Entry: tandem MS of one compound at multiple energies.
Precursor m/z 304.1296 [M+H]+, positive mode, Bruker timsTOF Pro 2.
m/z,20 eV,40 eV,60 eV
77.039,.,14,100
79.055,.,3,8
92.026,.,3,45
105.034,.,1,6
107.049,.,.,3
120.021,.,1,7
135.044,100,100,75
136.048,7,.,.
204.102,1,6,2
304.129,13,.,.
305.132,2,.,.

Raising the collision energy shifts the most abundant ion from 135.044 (C8H7O2+) to 77.039 (C6H5+).
Which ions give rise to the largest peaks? 135.044 C8H7O2+; 77.039 C6H5+. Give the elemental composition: C15H17N3O4. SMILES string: c1ccc(C(=O)NC2COCC2Oc2cn[nH]c2)c(OC)c1. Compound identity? 2-methoxy-N-[(3S,4S)-4-(1H-pyrazol-4-yloxy)oxolan-3-yl]benzamide.
